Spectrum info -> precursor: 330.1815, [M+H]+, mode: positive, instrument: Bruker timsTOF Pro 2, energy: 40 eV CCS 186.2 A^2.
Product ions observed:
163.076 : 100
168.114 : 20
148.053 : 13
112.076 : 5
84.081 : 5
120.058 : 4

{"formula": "C18H23N3O3", "fragments": "168.114 C8H14N3O+, 163.076 C10H11O2+, 112.076 C6H10NO+", "groups": "amide; phenol; benzene ring; piperidine", "smiles": "Cc1noc(C2CCN(C(=O)c3ccc(C(C)C)cc3O)CC2)n1"}
